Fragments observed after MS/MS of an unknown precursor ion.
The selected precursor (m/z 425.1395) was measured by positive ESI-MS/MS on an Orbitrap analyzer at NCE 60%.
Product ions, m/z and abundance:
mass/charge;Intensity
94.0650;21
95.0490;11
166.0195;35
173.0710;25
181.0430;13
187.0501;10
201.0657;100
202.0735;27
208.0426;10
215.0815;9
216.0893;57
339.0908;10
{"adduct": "[M+H]+", "precursor_ion": "C20H21N6O3S+", "formula": "C20H20N6O3S", "class": "Azoles / Triazoles", "smiles": "c1(OC)ccccc1Nc1nc(-c2nnn(-c3cc(OC)cc(OC)c3)c2C)ns1"}
